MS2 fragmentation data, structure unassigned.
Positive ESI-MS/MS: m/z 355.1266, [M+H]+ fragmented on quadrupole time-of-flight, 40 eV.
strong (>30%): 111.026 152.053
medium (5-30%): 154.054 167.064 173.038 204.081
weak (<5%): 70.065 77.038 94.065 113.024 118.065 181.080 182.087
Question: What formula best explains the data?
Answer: C15H22N4O2S2
Question: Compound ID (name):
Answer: N-methyl-N-(2-methyl-4,5,6,7-tetrahydro-1,3-benzothiazol-7-yl)-2-(propan-2-yl)-1H-imidazole-4-sulfonamide
Question: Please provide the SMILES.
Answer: Cc1nc2c(s1)C(N(C)S(=O)(=O)c1c[nH]c(C(C)C)n1)CCC2
